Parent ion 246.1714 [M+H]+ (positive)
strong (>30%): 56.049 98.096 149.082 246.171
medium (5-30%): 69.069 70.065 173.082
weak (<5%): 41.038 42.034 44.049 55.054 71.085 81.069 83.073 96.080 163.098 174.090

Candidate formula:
C13H19N5
Write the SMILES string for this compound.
CC1CCNCC1N(C)c1ncnc2[nH]ccc12
Instrument:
Orbitrap ID-X
Collision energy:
NCE 45
